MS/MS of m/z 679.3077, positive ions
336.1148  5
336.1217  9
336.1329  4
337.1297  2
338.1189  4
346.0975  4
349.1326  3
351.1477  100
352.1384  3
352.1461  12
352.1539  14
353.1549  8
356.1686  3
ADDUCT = [2M+Na]+
FORMULA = C19H21FN2O2
GROUPS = amide; methoxy; aniline nitrogen; benzene ring; aryl fluoride
SMILES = c1cc(F)ccc1CNC(=O)CNc1c(OC)ccc2c1CCC2
INSTRUMENT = Bruker timsTOF Pro 2
COLLISION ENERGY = 60 eV
CCS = 257.9
